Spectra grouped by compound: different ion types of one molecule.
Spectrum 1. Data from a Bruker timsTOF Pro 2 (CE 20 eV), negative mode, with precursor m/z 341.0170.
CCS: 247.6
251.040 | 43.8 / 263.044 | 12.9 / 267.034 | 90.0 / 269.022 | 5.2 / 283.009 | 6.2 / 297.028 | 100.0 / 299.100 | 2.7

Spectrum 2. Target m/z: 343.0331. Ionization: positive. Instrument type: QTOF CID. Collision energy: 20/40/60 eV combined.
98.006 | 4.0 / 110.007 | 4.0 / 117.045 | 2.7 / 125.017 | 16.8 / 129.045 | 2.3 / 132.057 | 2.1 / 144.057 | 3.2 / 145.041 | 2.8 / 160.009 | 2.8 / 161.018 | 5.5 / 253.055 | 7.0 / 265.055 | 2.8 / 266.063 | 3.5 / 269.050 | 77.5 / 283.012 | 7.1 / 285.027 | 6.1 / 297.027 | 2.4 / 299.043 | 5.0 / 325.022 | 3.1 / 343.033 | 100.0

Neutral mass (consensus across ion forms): 342.0243 from 341.0170 as [M-H]-; 342.0258 from 343.0331 as [M+H]+
Q: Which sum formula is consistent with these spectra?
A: C15H10N4O2S2
Q: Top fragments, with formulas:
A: from the [M+H]+ precursor, 325.022 C15H9N4OS2+; 299.043 C14H11N4S2+; 285.027 C13H9N4S2+; 283.012 C13H7N4S2+; 253.055 C13H9N4S+
Q: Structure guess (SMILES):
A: O=C(O)CSc1nc2ccccc2c2nc(-c3ccsc3)nn12
